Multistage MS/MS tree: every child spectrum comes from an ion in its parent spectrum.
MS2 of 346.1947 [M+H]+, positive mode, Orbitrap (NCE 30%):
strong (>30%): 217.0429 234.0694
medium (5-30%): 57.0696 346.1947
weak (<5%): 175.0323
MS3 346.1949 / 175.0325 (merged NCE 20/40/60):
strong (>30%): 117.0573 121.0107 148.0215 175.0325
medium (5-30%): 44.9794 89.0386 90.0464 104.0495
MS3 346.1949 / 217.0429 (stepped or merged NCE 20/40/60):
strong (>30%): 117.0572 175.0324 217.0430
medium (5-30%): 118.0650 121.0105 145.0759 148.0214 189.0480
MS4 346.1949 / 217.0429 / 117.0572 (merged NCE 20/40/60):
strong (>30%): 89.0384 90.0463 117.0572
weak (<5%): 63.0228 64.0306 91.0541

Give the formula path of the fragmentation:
C19H28N3OS+, minus C10H21NO gives C9H7N2S+
C19H28N3OS+, minus C8H19N gives C11H9N2OS+
FORMULA	C19H27N3OS
SMILES	CC(C)(C)CC(C)(C)NC(=O)CSc1ncc(-c2ccccc2)[nH]1
